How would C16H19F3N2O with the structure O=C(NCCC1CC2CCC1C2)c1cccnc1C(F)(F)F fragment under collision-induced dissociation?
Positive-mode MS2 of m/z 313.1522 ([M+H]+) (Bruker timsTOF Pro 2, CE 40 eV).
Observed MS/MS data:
(81.070, 100) = C6H9+;(95.086, 53) = C7H11+;(171.037, 28) = C7H5F2N2O+;(67.055, 26) = C5H7+;(151.031, 21) = C7H4FN2O+;(128.031, 20);(131.025, 19) = C7H3N2O+;(79.054, 18) = C6H7+;(123.118, 8) = C9H15+;(293.146, 8) = C16H19F2N2O+;(148.037, 7) = C6H5F3N+;(313.151, 6) = C16H20F3N2O+
